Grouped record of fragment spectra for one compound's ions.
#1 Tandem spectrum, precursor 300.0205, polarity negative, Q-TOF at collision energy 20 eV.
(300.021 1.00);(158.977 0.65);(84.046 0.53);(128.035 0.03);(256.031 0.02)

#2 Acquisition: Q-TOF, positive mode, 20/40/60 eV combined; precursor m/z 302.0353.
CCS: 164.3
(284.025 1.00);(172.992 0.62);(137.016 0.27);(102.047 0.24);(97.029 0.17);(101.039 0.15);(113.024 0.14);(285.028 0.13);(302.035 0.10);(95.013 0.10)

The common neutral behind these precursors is 301.0278 from 300.0205 as [M-H]-; 301.0280 from 302.0353 as [M+H]+.
1. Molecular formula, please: C13H13Cl2NO3
2. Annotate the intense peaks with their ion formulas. from the [M+H]+ precursor, 284.025 C13H12Cl2NO2+; 172.992 C8H7Cl2+; 137.016 C8H6Cl+; 102.047 C8H6+; 97.029 C5H5O2+
3. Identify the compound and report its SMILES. O=C(O)C1(C(=O)NCCc2ccc(Cl)cc2Cl)CC1
